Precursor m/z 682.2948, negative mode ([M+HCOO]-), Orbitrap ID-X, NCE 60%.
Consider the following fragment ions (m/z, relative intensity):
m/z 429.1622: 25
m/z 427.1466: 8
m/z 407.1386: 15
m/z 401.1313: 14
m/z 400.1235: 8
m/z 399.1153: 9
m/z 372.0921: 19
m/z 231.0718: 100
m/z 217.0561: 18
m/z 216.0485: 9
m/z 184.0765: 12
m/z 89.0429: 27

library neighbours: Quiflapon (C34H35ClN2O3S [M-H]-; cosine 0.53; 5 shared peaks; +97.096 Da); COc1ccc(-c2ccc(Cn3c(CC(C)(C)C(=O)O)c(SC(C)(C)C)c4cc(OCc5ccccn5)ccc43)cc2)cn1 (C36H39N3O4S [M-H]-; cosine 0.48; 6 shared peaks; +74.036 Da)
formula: C38H43N3O4S
class: Pyridines and derivatives / Phenylpyridines
groups: carboxylic acid, thioether, benzene ring, pyridine, indole
smiles: CCOc1ccc(-c2ccc(Cn3c(CC(C)(C)C(=O)O)c(SC(C)(C)C)c4cc(OCc5ccc(C)cn5)ccc43)cc2)cn1
name: Fiboflapon
